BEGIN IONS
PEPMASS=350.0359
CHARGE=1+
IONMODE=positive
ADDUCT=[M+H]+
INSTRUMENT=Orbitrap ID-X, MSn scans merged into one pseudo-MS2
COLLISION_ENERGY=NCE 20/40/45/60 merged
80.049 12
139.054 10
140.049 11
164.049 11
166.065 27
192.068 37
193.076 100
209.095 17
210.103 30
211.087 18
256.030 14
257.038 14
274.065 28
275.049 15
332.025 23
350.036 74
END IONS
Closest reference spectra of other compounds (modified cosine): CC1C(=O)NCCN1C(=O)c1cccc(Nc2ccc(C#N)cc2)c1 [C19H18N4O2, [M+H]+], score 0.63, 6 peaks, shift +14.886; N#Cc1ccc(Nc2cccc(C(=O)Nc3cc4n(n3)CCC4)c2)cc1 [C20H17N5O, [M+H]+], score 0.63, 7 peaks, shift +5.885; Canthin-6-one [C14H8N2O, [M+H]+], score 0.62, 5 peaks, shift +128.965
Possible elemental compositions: C15H12ClN3O3S (-0.5 ppm), C12H10ClF2N3O5 (+2.6 ppm), C11H10F2N3O6P (+3.1 ppm), C9H7F3N7O3P (-4.0 ppm), C16H7N5O3S (+4.8 ppm); 57 CHNOPSFCl formulas within 5 ppm
What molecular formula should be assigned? C15H12ClN3O3S
Fragment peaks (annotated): 332.025 C15H11ClN3O2S+; 274.065 C13H12N3O2S+; 210.103 C13H12N3+; 193.076 C13H9N2+; 192.068 C13H8N2+
Can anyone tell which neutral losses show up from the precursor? H2O (water) to 332.025
Which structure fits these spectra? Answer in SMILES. O=C(CCl)Nc1cccc(NC2=NS(=O)(=O)c3ccccc32)c1
